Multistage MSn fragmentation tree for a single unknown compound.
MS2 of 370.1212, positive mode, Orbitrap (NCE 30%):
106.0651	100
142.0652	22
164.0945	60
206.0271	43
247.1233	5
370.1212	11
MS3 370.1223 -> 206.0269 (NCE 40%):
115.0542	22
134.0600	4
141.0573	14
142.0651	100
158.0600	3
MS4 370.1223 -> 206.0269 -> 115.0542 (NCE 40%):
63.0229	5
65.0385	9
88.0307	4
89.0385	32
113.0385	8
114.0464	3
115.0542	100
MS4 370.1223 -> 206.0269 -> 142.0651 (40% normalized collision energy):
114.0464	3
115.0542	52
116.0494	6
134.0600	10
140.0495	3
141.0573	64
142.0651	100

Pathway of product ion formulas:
C19H20N3O3S+ -(C9H12N2O)-> C10H8NO2S+ -(O2S)-> C10H8N+
ADDUCT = [M+H]+
FORMULA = C19H19N3O3S
SMILES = c1(NS(=O)(=O)c2c(C)ccc3cccnc23)ccc(CC(=O)NC)cc1
